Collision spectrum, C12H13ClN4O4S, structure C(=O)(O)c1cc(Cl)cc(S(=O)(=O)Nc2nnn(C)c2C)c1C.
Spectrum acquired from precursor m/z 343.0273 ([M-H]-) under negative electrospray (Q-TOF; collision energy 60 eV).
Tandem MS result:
intense (over 30%):
89.039 [C7H5-]; 111.068 [C4H7N4-]; 133.030 [C8H5O2-]
moderate (5 to 30%):
63.962 [O2S-]; 153.002 [C7H5O2S-]
faint (up to 5%):
105.035 [C7H5O-]
Collision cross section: 166.7
